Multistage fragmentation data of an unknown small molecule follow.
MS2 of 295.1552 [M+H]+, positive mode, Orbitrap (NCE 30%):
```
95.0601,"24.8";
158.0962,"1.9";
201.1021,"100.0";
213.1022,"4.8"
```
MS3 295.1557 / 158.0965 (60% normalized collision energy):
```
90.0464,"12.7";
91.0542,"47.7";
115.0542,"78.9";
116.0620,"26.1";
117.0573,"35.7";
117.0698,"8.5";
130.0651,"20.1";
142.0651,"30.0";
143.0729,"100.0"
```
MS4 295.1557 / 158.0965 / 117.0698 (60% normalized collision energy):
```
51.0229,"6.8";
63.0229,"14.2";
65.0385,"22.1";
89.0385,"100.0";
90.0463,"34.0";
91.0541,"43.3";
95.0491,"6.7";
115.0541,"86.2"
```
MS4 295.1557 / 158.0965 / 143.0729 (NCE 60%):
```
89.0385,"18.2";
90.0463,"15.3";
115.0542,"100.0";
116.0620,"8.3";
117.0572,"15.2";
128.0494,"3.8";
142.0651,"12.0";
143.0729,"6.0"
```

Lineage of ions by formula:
C17H19N4O+, minus C6H7N3O gives C11H12N+, minus C2H3N gives C9H9+
C17H19N4O+, minus C6H7N3O gives C11H12N+, minus CH3 gives C10H9N+
Which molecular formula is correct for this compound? C17H18N4O
What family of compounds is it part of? Organoheterocyclic compounds > Indoles and derivatives > N-alkylindoles
Structure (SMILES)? Cc1[nH]cnc1CN1CCc2c(c3ccccc3n2C)C1=O
Which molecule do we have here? alosetron
